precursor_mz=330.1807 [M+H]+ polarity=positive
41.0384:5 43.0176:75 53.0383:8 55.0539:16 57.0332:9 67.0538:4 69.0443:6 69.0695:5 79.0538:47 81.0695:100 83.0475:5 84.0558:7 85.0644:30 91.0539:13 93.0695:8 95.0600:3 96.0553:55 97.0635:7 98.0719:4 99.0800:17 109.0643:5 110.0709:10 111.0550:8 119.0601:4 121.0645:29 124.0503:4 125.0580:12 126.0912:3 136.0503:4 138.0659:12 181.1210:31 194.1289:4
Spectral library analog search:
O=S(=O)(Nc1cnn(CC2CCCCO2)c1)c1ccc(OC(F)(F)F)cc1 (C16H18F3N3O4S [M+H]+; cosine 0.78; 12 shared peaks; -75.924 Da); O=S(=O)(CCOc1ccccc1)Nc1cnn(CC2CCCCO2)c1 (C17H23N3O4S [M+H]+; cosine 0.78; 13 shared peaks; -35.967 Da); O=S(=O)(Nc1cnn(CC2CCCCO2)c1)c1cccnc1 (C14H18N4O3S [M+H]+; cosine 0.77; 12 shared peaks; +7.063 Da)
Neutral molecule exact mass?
329.1739
Which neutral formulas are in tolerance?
C15H27ClF3NO (+0.3 ppm), C18H23N3O3 (-1.6 ppm), C9H25FN7O3P (-1.9 ppm), C18H26ClF2N (+3.8 ppm); 17 CHNOPSFCl formulas within 5 ppm
What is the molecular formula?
C18H23N3O3
Q: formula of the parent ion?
C18H24N3O3+
Write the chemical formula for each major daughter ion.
181.1210 C9H15N3O+, 96.0553 C4H6N3+, 81.0695 C6H9+, 79.0538 C6H7+, 43.0176 C2H3O+
Give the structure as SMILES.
Cc1ccccc1OCC(=O)Nc1cnn(CC2CCCCO2)c1
Instrument:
Orbitrap ID-X
Which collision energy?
NCE 60%
